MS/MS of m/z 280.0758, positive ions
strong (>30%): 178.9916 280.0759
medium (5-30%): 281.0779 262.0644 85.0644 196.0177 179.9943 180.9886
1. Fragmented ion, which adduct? [M+H]+
2. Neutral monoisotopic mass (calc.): 279.0678
3. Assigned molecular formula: C12H13N3O3S
4. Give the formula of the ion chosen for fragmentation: C12H14N3O3S+
5. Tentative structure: n1cc(C(=O)NCC2CCCO2)c(=O)n2ccsc12
6. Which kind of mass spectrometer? Bruker timsTOF Pro 2
7. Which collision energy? 20 eV
8. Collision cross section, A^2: 157.3
